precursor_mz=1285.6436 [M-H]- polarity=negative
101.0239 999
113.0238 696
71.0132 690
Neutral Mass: 1286.6507
Formula: C60H102O29
Fragments: 113.0238 C5H5O3-; 101.0239 C4H5O3-; 71.0132 C3H3O2-
Groups: alcohol; glycoside; steroid-type tetracycle
Smiles: CC(CCC(OC1OC(COC2OC(CO)C(O)C(O)C2O)C(O)C(O)C1OC1OC(CO)C(O)C(O)C1O)C(C)(C)O)C1CCC2(C)C3CC=C4C(CCC(OC5OC(CO)C(OC6OC(CO)C(O)C(O)C6O)C(O)C5O)C4(C)C)C3(C)C(O)CC12C
Name: Isomogroside V
Instrument: Orbitrap ID-X
Collision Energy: merged NCE 20/45/60
